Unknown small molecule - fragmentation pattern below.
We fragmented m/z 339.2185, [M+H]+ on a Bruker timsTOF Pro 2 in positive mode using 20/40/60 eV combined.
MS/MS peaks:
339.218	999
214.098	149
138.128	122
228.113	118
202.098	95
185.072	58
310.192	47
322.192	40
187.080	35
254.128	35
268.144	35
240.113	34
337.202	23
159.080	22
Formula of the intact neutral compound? C20H26N4O. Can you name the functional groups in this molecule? methoxy, secondary amine, aniline nitrogen, benzene ring, piperidine, pyrrolidine, pyrimidine. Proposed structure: COc1ccc(-c2ccnc(N3CCCC(C4CCNC4)C3)n2)cc1. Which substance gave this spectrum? 4-(4-methoxyphenyl)-2-[3-(pyrrolidin-3-yl)piperidin-1-yl]pyrimidine.
